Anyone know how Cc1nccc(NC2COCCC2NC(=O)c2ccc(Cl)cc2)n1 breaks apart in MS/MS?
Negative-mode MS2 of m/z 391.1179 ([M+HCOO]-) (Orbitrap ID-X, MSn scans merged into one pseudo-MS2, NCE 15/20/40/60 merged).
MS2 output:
345.1123 / 100
233.1040 / 4
206.0373 / 2
180.0216 / 2
153.0107 / 3
111.0003 / 2
108.0563 / 25
41.9981 / 9
